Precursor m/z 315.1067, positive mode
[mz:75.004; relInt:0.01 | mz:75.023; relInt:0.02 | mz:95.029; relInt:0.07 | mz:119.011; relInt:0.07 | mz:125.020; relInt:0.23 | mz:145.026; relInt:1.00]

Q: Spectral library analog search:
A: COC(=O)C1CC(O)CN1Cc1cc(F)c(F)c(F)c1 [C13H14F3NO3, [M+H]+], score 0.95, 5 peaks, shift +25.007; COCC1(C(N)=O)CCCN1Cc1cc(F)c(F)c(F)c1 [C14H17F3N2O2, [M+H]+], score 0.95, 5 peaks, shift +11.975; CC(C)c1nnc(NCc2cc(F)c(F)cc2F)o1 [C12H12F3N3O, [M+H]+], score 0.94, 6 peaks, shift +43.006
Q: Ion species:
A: [M+H]+
Q: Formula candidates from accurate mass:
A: C8H19FN6O2S2 (-0.2 ppm), C13H13F3N4O2 (+1.2 ppm), C9H15N8O3P (-3.3 ppm); 55 CHNOPSFCl formulas within 10 ppm
Q: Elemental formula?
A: C13H13F3N4O2
Q: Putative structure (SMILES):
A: c1(F)cc(CN(C)C(=O)NCc2nc(C)no2)cc(F)c1F
Q: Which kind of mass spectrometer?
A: Bruker timsTOF Pro 2
Q: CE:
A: 60 eV
Q: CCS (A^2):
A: 168.2
